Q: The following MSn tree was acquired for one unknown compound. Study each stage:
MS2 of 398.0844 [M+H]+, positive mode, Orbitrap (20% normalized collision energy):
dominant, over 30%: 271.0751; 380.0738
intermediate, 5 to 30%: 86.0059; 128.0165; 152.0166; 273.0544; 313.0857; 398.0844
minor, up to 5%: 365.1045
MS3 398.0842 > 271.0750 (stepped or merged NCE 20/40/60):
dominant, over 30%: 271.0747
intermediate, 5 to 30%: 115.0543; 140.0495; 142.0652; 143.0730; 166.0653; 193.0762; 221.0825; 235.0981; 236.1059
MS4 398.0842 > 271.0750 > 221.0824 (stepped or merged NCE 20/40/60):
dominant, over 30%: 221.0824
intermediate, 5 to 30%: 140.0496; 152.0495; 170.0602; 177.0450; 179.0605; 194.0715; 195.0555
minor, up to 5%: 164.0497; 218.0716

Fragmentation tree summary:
C19H17ClN5OS+ -(C5H5NOS)-> C14H12ClN4+ -(CH3Cl)-> C13H9N4+
FORMULA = C19H16ClN5OS
SMILES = CC(O)(C#Cc1ccc2c(c1)N(c1nc(N)ncc1Cl)CC2)c1nccs1
